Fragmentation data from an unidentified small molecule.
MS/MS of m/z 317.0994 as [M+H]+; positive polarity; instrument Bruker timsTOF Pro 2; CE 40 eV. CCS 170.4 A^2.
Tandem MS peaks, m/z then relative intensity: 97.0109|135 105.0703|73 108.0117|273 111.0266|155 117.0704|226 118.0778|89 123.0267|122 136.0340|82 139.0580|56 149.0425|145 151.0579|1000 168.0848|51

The [M+H]+ assignment implies a neutral mass of 317.0994 - 1.0073 = 316.0921 Da.
Elemental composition C13H20N2O3S2 (+1.9 ppm, RDBE 5), picked from 62 formulas within 10 ppm.
Major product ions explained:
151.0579 C9H11S+, loss of C4H10N2O3S
149.0425 C9H9S+, loss of C4H12N2O3S
111.0266 C6H7S+, loss of C7H14N2O3S
108.0117 C2H6NO2S+, loss of C11H15NOS
97.0109 C5H5S+, loss of C8H16N2O3S
Annotated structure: N-(3-{4-ethyl-4H,5H,6H,7H-thieno[3,2-c]pyridin-5-yl}-3-oxopropyl)methanesulfonamide (C13H20N2O3S2), CCC1c2ccsc2CCN1C(=O)CCNS(C)(=O)=O
